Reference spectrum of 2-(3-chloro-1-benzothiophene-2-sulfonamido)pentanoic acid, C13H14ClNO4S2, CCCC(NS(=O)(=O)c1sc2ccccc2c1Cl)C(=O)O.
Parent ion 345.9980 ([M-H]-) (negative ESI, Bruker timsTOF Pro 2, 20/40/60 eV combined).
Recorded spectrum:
peak_mz = [166.9730,245.9459,345.9982,77.9648,282.0263,230.9346]
int = [100,50,38,17,7,6]
ion = ["C8H4ClS-","C8H5ClNO2S2-","C13H13ClNO4S2-","NO2S-","C12H12NO3S2-","C8H4ClO2S2-"]
Ion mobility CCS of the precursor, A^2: 169.8
